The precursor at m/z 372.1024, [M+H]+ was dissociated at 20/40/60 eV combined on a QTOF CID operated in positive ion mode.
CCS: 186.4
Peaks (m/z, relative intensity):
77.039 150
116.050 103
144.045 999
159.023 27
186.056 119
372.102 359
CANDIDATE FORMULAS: C15H18FN3O5S (0.0 ppm), C18H17N3O4S (+3.1 ppm), C15H18F5NO2S (-7.3 ppm); 123 CHNOPSFCl formulas within 10 ppm
FORMULA: C18H17N3O4S
NAME: ethyl 4-methyl-2-(5-methyl-3-phenyl-1,2-oxazole-4-amido)-1,3-thiazole-5-carboxylate
SMILES: CCOC(=O)c1sc(NC(=O)c2c(-c3ccccc3)noc2C)nc1C
